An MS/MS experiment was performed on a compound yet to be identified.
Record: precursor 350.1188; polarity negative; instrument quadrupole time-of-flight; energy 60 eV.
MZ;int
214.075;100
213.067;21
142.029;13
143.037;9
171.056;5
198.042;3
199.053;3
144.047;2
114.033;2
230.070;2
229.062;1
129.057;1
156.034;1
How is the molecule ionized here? [M-H]-
Fragmentation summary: 214.075 C12H10N2O2-; 213.067 C12H9N2O2-; 171.056 C10H7N2O-
Chemical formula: C16H21N3O4S
Substructures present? amide; phenol; sulfonamide; benzene ring; pyridine
Annotated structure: CCN(CC)S(=O)(=O)c1ccc2nc(O)cc(C(=O)N(C)C)c2c1
